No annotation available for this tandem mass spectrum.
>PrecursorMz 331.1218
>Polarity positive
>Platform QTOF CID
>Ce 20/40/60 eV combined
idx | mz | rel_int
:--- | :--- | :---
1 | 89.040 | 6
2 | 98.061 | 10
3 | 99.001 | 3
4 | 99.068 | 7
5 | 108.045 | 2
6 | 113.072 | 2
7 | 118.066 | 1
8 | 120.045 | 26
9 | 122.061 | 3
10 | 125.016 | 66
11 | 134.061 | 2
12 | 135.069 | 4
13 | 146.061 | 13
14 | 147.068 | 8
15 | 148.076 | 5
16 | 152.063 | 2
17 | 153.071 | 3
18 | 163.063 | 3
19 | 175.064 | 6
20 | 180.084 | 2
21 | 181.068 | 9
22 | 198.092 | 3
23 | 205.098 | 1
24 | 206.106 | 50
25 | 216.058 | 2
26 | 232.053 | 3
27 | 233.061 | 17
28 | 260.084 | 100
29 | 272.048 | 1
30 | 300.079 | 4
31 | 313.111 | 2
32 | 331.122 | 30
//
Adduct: [M+H]+
Precursor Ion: C18H20ClN2O2+
Fragments: 260.084 C15H15ClNO+; 206.106 C11H14N2O2+; 125.016 C7H6Cl+
Diagnostic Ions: 125.016 = chlorobenzyl
Formula: C18H19ClN2O2
Groups: lactam, aniline nitrogen, benzene ring, aryl chloride
Smiles: CN1CCC(Nc2ccccc2OCc2cccc(Cl)c2)C1=O
